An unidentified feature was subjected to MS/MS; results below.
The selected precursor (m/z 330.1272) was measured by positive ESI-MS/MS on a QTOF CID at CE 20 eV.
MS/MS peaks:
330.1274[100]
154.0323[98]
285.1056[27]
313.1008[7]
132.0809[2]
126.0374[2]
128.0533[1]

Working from [M+H]+: M = 330.1272 - 1.0073 = 329.1199 Da.
10 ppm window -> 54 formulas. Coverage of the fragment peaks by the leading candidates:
C8H21FN7O2PS 0.0 ppm, 100%
C17H19N3O2S +0.4 ppm, 100%
C14H20FN3O3S -3.1 ppm, 75%
C15H24NO3PS -4.6 ppm, 75%
C10H16FN9OS +5.1 ppm, 75%
Result: C17H19N3O2S (+0.4 ppm, RDBE 10). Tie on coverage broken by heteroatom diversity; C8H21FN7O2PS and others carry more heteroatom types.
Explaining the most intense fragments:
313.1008 C17H17N2O2S+, loss of ammonia (H3N)
285.1056 C16H17N2OS+, loss of formamide (or NH3 + CO) (CH3NO)
154.0323 C7H8NOS+, loss of C10H12N2O
Pretty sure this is (3S)-2-(2-ethyl-4-methyl-1,3-thiazole-5-carbonyl)-1,2,3,4-tetrahydroisoquinoline-3-carboxamide, C17H19N3O2S, SMILES CCc1nc(C)c(C(=O)N2Cc3ccccc3CC2C(N)=O)s1.
